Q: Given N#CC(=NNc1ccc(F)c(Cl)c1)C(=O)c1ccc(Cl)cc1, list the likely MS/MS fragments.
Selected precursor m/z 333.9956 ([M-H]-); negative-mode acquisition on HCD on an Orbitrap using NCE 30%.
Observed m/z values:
144.002 : 0.05 "C6H4ClFN-"
168.997 : 0.02 "C7H3ClFN2-"
169.981 : 0.07
281.988 : 1.00
333.994 : 0.05 "C15H7Cl2FN3O-"
